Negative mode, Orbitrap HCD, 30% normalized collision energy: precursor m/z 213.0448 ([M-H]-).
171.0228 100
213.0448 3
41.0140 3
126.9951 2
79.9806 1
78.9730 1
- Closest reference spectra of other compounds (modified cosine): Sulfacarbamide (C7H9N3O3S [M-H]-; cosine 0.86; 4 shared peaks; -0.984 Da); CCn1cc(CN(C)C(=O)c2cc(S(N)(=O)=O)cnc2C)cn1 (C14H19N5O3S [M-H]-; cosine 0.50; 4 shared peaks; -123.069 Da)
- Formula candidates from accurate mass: C6H12ClFN2O3 (+0.1 ppm), C5H12FN2O4P (+1.0 ppm), C7H10N4O2S (-1.7 ppm), C6H14O6S (+4.5 ppm), C15H6N2 (-4.8 ppm); 9 CHNOPSFCl formulas within 5 ppm
- Which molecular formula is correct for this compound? C7H10N4O2S
- Class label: Benzenesulfonamides
- Which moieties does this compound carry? aniline nitrogen, sulfonamide, guanidine, benzene ring
- Canonical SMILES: NC(N)=NS(=O)(=O)c1ccc(N)cc1
- Compound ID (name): sulfaguanidine
